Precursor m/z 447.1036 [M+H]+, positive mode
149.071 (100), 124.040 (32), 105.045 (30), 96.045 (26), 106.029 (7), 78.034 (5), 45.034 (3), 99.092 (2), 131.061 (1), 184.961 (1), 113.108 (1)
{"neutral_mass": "446.0954", "formula": "C20H23BrN4O3", "rdbe": "11", "groups": "amide, tertiary amine, benzene ring, pyridine, piperazine, aryl bromide", "smiles": "O=C(NCCN1CCN(C(=O)COc2ccc(Br)cc2)CC1)c1ccccn1", "instrument": "Orbitrap ID-X", "collision_energy": "NCE 60"}
